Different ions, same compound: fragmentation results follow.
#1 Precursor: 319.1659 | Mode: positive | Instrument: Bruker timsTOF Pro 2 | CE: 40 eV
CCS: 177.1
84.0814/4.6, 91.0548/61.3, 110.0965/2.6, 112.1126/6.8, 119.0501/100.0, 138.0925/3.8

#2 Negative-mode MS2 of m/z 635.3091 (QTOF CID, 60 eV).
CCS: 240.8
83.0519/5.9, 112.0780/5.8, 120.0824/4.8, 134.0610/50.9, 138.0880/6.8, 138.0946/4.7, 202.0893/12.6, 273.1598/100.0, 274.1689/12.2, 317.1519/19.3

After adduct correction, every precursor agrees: 318.1586 from 319.1659 as [M+H]+, 318.1582 from 635.3091 as [2M-H]-.
formula	C17H22N2O4
fragments	from the [M+H]+ precursor, 138.0925 C8H12NO+, 119.0501 C8H7O+, 112.1126 C7H14N+, 91.0548 C7H7+, 84.0814 C5H10N+
smiles	Cc1ccccc1C(=O)NC1CCN(C(C(=O)O)C(C)C)C1=O
name	3-methyl-2-[3-(2-methylbenzamido)-2-oxopyrrolidin-1-yl]butanoic acid
